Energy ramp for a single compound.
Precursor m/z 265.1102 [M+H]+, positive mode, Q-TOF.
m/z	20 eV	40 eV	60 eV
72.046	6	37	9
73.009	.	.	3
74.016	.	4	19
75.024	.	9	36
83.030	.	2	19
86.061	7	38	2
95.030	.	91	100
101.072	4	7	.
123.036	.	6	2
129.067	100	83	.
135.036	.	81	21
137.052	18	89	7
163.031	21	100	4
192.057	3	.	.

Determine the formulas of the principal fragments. 163.031 C8H4FN2O+; 137.052 C7H6FN2+; 135.036 C7H4FN2+; 95.030 C6H4F+; 86.061 C4H8NO+; 72.046 C3H6NO+
Formula: C12H13FN4O2
Annotated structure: CN(C)C(=O)CNc1nc(-c2ccc(F)cc2)no1
